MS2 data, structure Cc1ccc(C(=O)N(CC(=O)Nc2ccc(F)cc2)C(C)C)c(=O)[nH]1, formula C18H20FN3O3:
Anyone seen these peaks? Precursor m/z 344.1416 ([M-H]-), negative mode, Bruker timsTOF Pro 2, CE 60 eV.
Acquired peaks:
* {110.042, 100%} C6H5FN-
* {108.046, 11%}
* {107.039, 7%}
* {209.110, 4%} C11H14FN2O-
* {116.071, 3%}
* {135.034, 2%}
* {90.034, 2%} C6H4N-
Ion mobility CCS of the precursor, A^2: 182.2
